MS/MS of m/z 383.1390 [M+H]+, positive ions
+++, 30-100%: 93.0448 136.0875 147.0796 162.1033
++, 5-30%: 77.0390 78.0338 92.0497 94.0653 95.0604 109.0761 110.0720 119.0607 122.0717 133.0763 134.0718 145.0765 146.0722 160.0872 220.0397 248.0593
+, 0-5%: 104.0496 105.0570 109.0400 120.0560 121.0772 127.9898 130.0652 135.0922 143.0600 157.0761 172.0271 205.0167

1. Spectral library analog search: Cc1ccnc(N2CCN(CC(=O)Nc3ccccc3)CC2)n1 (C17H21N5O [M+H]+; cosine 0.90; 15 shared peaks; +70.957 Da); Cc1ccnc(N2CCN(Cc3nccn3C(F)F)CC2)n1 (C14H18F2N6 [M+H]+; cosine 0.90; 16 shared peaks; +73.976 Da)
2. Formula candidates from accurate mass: C19H19ClN6O (+2.2 ppm), C16H29Cl2N2O2P (-6.9 ppm), C19H24ClFN2OS (+9.2 ppm); 130 CHNOPSFCl formulas within 10 ppm
3. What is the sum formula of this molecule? C19H19ClN6O
4. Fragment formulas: 162.1033 C9H12N3+; 136.0875 C7H10N3+; 134.0718 C7H8N3+; 93.0448 C5H5N2+; 77.0390 C6H5+
5. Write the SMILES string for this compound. Cc1ccnc(N2CCN(c3cnn(-c4ccccc4)c(=O)c3Cl)CC2)n1
6. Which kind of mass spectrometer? Bruker timsTOF Pro 2
7. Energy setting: 60 eV
8. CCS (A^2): 193.3
